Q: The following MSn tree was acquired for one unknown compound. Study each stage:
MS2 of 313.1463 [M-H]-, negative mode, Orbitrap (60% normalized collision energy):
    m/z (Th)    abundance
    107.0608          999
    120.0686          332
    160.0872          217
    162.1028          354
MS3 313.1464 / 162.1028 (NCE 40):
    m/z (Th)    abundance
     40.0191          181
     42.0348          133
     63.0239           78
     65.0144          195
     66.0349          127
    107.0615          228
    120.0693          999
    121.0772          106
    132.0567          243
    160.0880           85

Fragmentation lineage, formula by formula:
C17H18FN4O-, minus C8H6FNO gives C9H12N3-
Question: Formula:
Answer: C17H19FN4O
Question: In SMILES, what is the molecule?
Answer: O=C(NCc1ccc(F)cc1)N1CCn2nc(C3CC3)cc2C1
